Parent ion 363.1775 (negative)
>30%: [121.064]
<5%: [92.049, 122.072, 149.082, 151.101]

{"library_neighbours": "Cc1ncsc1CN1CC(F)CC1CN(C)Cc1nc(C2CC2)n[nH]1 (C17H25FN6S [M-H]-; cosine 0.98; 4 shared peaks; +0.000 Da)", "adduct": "[M-H]-", "candidate_formulas": "C17H25FN6S (+0.6 ppm), C12H28F3N4O3P (-0.9 ppm), C13H25FN6O5 (-6.2 ppm), C13H27F3N2O6 (+7.3 ppm); 54 CHNOPSFCl formulas within 10 ppm", "formula": "C17H25FN6S", "precursor_ion": "C17H24FN6S-", "smiles": "Cc1nc(CN2CC(F)CC2CN(C)Cc2nc(C3CC3)n[nH]2)cs1", "instrument": "Bruker timsTOF Pro 2", "collision_energy": "60 eV", "ccs": "189.7"}
